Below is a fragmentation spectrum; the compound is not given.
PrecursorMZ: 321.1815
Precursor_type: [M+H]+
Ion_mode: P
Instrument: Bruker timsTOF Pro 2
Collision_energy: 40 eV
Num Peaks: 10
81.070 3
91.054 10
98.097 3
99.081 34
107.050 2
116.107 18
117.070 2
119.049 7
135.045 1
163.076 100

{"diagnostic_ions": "91.054 = benzyl/tropylium", "formula": "C17H24N2O4", "groups": "urea, benzene ring", "smiles": "CC(NC(=O)NC(C)C1CCCO1)c1ccc2c(c1)OCCO2"}
